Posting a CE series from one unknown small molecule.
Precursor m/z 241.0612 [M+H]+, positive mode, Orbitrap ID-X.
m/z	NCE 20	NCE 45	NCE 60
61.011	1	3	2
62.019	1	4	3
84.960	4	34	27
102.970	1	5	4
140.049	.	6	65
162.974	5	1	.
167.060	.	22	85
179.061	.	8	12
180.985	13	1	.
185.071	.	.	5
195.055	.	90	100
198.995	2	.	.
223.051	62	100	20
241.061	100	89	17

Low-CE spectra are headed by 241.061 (C13H9N2O3+); high-CE spectra are headed by 195.055 (C12H7N2O+).
Which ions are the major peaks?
223.051 C13H7N2O2+; 195.055 C12H7N2O+; 179.061 C12H7N2+; 167.060 C11H7N2+
So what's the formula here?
C13H8N2O3
Which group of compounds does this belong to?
Organoheterocyclic compounds > Phenanthrolines
Give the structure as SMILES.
O=C(O)c1c[nH]c2c(ccc3cccnc32)c1=O
Record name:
1,4-DPCA
